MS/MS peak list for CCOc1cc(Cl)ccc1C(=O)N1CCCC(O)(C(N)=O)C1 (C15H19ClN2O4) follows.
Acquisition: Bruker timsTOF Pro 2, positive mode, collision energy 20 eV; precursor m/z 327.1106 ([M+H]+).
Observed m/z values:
(327.111,15) "C15H20ClN2O4+",(183.022,100) "C9H8ClO2+",(155.026,10) "C8H8ClO+",(127.087,8) "C6H11N2O+"
